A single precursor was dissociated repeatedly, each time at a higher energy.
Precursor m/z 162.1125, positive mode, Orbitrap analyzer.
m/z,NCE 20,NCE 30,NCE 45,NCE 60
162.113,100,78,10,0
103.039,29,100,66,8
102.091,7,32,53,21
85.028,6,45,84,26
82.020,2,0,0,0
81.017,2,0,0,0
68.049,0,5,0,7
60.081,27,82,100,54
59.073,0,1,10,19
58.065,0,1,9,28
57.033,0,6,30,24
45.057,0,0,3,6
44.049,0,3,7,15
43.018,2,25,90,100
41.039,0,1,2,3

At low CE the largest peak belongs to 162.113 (C7H16NO3+); by high CE, 43.018 (C2H3O+) is largest.
ADDUCT: [M]+
FORMULA: C7H16NO3+
CLASS: Organonitrogen compounds / Quaternary ammonium salts
NP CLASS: Fatty acids / Fatty esters
SMILES: C[N+](C)(C)CC(O)CC(=O)O
NAME: L-carnitine
REPORTED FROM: Homo sapiens, Caenorhabditis elegans
